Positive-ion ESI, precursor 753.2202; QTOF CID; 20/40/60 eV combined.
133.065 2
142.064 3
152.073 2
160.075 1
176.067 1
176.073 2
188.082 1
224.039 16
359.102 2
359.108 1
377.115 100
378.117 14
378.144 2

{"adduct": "[2M+H]+", "formula": "C16H19F3N2O3S", "smiles": "O=C1CCCc2cc(S(=O)(=O)N3CCC(C(F)(F)F)CC3)ccc2N1"}
